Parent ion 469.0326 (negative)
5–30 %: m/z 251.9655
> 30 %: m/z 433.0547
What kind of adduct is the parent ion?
[M+Cl]-
Best-fit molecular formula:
C23H19BrN2O2
Compound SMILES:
c1ccc(NC(=O)C2CC(=O)N(c3ccc4c5c(cccc35)CC4)C2)c(Br)c1
MS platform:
Orbitrap ID-X
Energy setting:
20% (normalized)
